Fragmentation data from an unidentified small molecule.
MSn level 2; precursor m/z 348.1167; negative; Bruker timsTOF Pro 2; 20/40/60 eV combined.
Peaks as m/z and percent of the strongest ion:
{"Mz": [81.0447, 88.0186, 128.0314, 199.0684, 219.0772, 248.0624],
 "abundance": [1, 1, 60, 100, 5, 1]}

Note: [M-H]- assumed; M = 348.1167 + 1.0073 = 349.1240 Da.
Elemental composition C17H17F2N3O3 (+0.5 ppm, RDBE 10), picked from 78 formulas within 10 ppm.
Fragment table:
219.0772 C11H11N2O3-, loss of C6H5F2N
199.0684 C9H9F2N2O-, loss of C8H7NO2
128.0314 C6H4F2N-, loss of C11H12N2O3
Substructure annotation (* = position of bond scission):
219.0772 *C(=O)CN(C)C(=O)Cc1cccc(OC)n1
199.0684 *N(C)CC(=O)Nc1cc(F)cc(F)c1
128.0314 *Nc1cc(F)cc(F)c1
Formula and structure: C17H17F2N3O3; COc1cccc(CC(=O)N(C)CC(=O)Nc2cc(F)cc(F)c2)n1
